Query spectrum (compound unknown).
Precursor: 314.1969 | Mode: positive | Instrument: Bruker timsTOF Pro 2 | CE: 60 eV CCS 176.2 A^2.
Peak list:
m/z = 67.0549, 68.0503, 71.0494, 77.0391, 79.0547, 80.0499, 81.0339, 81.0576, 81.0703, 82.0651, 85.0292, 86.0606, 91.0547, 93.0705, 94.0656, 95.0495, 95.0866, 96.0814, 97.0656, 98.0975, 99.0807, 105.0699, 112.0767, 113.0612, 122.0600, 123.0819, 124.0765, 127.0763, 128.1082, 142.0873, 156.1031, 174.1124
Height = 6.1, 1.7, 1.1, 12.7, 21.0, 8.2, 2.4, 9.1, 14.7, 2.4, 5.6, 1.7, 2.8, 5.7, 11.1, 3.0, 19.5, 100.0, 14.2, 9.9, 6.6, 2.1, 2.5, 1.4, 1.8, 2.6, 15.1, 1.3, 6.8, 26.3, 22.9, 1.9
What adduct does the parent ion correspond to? [M+H]+. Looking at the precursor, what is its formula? C16H28NO5+. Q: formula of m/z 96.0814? C6H10N+. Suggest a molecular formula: C16H27NO5. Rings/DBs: 4. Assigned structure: COCC1(C(=O)O)CCN(C(=O)CCC2CCCCO2)CC1.
